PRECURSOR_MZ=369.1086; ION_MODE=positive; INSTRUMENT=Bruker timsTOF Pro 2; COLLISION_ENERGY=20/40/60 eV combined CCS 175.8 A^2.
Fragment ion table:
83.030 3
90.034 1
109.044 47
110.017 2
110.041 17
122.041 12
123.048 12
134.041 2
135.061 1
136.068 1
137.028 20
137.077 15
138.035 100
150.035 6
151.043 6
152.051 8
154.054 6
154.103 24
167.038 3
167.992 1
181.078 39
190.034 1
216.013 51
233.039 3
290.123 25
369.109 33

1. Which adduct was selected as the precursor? [M+H]+
2. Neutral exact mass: 368.1006
3. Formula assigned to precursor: C17H19F2N2O3S+
4. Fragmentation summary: 290.123 C16H16F2N2O+, 216.013 C8H7FNO3S+, 181.078 C9H10FN2O+, 154.103 C9H13FN+, 138.035 C7H5FNO+, 137.077 C9H10F+
5. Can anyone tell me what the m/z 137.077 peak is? C9H10F+
6. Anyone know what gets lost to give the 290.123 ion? CH3O2S
7. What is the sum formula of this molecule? C17H18F2N2O3S
8. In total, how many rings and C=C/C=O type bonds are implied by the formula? 9
9. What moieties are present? amide; aniline nitrogen; sulfonamide; benzene ring; aryl fluoride
10. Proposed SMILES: CC(Cc1ccccc1F)NC(=O)c1cc(F)ccc1NS(C)(=O)=O
